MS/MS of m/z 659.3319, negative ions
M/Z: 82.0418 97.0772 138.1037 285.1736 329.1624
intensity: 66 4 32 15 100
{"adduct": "[2M-H]-", "formula": "C17H22N4O3", "smiles": "CC(C)Cn1ncnc1CN1CCOc2ccccc2C1C(=O)O", "instrument": "Bruker timsTOF Pro 2", "collision_energy": "stepped 20/40/60 eV", "ccs": "249.8"}
